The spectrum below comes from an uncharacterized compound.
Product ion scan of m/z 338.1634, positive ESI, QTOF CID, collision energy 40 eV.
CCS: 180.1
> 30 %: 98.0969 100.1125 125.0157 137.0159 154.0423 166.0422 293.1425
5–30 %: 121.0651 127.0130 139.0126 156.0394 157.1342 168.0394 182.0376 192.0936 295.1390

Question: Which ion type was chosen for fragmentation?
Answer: [M+H]+
Question: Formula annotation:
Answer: C17H24ClN3O2
Question: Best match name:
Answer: 2-(3-chlorophenyl)-2-{[2-(3-methylpiperidin-1-yl)-2-oxoethyl]amino}propanamide
Question: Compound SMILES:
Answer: CC1CCCN(C(=O)CNC(C)(C(N)=O)c2cccc(Cl)c2)C1
